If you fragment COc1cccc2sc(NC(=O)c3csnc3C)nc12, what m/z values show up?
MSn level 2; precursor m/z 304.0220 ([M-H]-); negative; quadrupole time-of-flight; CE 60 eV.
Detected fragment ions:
over 30%	81.9764, 162.9978, 164.0047, 190.9921, 204.9670
5 to 30%	98.0076, 107.9910, 108.9754, 135.0021, 135.9859, 138.0019, 172.9943, 176.9709, 188.0045, 214.0084
up to 5%	144.9983, 150.9970, 198.9973, 213.0116, 256.0183
CCS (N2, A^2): 168.1
